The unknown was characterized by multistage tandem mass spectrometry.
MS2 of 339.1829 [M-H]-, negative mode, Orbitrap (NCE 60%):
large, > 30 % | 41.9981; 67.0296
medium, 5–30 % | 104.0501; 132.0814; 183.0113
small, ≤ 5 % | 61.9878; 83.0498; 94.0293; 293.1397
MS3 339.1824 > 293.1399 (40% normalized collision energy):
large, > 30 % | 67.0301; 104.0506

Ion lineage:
C19H23N4O2- -(C2H6O)-> C17H17N4O-
FORMULA	C19H24N4O2
SMILES	O=C(NC1CC(Cn2cccn2)CC1O)c1ccc(C2CCC2)nc1
